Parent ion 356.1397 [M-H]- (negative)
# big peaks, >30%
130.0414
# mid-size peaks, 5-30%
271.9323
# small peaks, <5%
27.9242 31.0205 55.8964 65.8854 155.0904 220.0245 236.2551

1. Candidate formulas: C17H20ClN7 (+0.3 ppm), C14H26ClF2N3OS (+4.6 ppm), C12H28N3O5PS (-4.9 ppm); 68 CHNOPSFCl formulas within 10 ppm
2. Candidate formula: C17H20ClN7
3. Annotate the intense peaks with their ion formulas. 130.0414 C7H4N3-
4. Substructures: nitrile, pyridine, pyrrolidine, pyrimidine, aryl chloride
5. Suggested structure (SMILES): CNc1cc(N2CCCC2CNc2nc(C)c(C#N)cc2Cl)ncn1
6. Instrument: Bruker timsTOF Pro 2
7. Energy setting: 40 eV
8. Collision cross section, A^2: 196.1
